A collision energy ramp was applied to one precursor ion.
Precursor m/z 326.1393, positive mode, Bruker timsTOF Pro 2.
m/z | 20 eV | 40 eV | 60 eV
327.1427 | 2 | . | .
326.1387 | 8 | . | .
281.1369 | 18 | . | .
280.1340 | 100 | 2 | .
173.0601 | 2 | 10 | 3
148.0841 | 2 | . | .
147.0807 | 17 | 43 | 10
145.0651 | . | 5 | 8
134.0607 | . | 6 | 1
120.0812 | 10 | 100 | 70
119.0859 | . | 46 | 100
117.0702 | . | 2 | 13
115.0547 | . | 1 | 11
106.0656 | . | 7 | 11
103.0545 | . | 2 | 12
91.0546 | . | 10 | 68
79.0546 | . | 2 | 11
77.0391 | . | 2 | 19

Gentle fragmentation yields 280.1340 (C18H18NO2+) as the main ion, while stronger fragmentation makes 119.0859 (C9H11+) the main ion.
Adduct	[M+H]+
Fragments	280.1340 C18H18NO2+, 147.0807 C10H11O+, 120.0812 C8H10N+, 119.0859 C9H11+, 117.0702 C9H9+, 115.0547 C9H7+, 106.0656 C7H8N+, 103.0545 C8H7+
Formula	C19H19NO4
Smiles	Cc1cc2c(cc1C)C(C(=O)Nc1cccc(CC(=O)O)c1)CO2
Name	2-[3-(5,6-dimethyl-2,3-dihydro-1-benzofuran-3-amido)phenyl]acetic acid
